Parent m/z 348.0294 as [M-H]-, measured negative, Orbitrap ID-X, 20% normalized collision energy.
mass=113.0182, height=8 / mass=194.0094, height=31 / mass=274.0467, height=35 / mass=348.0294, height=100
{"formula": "C15H15N3OS3", "fragments": "194.0094 C9H8NS2-", "groups": "amide, nitrile, thioether, thiophene, thiazole", "smiles": "Cc1csc(SCC(=O)Nc2sc3c(c2C#N)CCCC3)n1", "name": "N-(3-cyano-4,5,6,7-tetrahydro-1-benzothiophen-2-yl)-2-[(4-methyl-1,3-thiazol-2-yl)sulfanyl]acetamide"}
